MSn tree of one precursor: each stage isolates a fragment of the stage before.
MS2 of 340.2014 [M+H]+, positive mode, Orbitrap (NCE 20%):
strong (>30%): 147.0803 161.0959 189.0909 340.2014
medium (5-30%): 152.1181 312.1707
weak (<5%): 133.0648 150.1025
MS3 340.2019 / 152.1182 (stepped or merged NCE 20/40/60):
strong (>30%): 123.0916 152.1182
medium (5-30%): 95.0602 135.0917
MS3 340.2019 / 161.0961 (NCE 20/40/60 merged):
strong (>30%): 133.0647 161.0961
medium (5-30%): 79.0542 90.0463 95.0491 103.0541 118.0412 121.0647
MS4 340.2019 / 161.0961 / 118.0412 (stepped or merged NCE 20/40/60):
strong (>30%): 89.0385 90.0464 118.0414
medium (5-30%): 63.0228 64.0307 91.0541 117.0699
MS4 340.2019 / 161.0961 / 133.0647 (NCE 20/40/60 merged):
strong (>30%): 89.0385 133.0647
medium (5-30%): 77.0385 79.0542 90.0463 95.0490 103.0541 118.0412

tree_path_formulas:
C20H26N3O2+, minus C12H12O2 gives C8H14N3+
C20H26N3O2+, minus C9H13N3O gives C11H13O+, minus C3H7 gives C8H6O+
C20H26N3O2+, minus C9H13N3O gives C11H13O+, minus C2H4 gives C9H9O+
Which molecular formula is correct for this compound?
C20H25N3O2
Propose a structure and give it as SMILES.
COc1ccc(C2(C(=O)N3CCC(c4cnn(C)c4)C3)CCC2)cc1
